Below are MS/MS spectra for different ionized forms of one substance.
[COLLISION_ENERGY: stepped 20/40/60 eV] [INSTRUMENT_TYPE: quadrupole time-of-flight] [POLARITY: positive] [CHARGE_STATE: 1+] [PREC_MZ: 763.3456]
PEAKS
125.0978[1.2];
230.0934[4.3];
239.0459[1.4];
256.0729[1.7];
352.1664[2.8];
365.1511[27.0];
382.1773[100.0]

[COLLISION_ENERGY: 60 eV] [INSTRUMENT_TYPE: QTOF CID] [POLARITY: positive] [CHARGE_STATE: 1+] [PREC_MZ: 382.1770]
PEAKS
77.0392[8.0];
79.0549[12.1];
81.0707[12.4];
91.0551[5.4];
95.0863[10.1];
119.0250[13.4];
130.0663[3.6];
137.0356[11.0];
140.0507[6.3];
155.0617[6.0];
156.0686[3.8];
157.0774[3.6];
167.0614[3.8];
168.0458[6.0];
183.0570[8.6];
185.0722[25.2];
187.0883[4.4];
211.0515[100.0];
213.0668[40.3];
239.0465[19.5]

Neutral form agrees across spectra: 381.1692 from 763.3456 as [2M+H]+, 381.1697 from 382.1770 as [M+H]+.
Formula	C21H23N3O4
Fragments	from the [2M+H]+ precursor, 382.1773 C21H24N3O4+, 230.0934 C12H12N3O2+
Smiles	NC(=O)c1cccc(Oc2ccc(NC(=O)C3(C4CC4)CCOCC3)cn2)c1
